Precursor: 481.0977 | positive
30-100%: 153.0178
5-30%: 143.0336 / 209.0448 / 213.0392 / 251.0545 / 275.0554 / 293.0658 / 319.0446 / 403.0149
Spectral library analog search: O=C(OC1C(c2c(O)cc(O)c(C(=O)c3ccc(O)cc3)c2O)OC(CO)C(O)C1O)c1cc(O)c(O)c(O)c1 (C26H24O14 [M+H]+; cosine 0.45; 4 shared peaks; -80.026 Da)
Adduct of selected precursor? [M+H]+
Formulas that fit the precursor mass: C17H25ClN4O6S2 (0.0 ppm), C21H20O13 (+0.1 ppm), C29H12F4N2O (+3.8 ppm), C21H17ClN8O2S (+4.3 ppm); 242 CHNOPSFCl formulas within 5 ppm
Formula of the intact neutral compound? C21H20O13
Anyone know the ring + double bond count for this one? 12
Groups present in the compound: ester; lactone; phenol; alcohol; methoxy; benzene ring
Title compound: 11-o-Galloylbergenin
Molecular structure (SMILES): COc1c(O)cc2c(c1O)C1OC(COC(=O)c3cc(O)c(O)c(O)c3)C(O)C(O)C1OC2=O
Reported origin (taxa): Peltophorum africanum, Mallotus japonicus, among others
Which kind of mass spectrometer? Orbitrap ID-X
CE: merged NCE 15/20/60
